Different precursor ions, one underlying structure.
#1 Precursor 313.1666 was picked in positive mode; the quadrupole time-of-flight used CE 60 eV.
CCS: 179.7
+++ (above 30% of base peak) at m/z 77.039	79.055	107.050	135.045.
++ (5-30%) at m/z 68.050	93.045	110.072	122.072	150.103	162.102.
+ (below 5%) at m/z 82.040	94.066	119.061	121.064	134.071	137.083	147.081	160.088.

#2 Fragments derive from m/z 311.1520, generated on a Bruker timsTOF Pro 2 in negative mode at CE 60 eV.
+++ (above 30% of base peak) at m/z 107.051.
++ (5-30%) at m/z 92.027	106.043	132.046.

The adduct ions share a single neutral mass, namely 312.1593 from 313.1666 as [M+H]+; 312.1593 from 311.1520 as [M-H]-.
Question: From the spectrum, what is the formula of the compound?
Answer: C17H20N4O2
Question: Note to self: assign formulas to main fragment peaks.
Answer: from the [M+H]+ precursor, 135.045 C8H7O2+; 110.072 C5H8N3+; 107.050 C7H7O+; 79.055 C6H7+; 77.039 C6H5+
Question: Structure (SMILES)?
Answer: Cc1cc(O)ccc1C(=O)NCc1nnc(C2CC2)n1C1CC1
